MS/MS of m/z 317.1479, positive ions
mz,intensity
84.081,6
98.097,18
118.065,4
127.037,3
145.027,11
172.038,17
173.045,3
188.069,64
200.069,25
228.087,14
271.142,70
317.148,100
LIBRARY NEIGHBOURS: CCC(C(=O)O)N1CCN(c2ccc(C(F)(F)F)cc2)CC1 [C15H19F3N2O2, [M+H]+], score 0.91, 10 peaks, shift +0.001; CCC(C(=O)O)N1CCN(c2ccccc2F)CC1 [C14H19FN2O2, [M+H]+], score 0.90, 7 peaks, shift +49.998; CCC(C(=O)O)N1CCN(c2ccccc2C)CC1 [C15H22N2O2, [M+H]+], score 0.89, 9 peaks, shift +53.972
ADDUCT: [M+H]+
CANDIDATE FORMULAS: C16H23F2O2P (+0.8 ppm), C11H21N6O3P (-2.1 ppm), C15H19F3N2O2 (+2.4 ppm), C15H22F2N2OS (-4.6 ppm), C12H23F3N2O2S (-8.3 ppm); 42 CHNOPSFCl formulas within 10 ppm
FORMULA: C15H19F3N2O2
FRAGMENTS: 271.142 C14H18F3N2+, 200.069 C10H9F3N+, 188.069 C9H9F3N+
SMILES: CCC(C(=O)O)N1CCN(c2cccc(C(F)(F)F)c2)CC1
INSTRUMENT: Bruker timsTOF Pro 2
COLLISION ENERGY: stepped 20/40/60 eV
CCS: 176.1
